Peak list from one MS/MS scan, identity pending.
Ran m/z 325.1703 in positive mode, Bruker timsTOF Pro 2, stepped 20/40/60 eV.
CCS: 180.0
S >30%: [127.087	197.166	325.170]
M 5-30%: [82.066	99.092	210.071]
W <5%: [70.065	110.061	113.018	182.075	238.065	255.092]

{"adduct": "[M+H]+", "formula": "C15H24N4O2S", "smiles": "CCC(C)(C)NC(=O)CN1CCCC1C(=O)Nc1nccs1"}
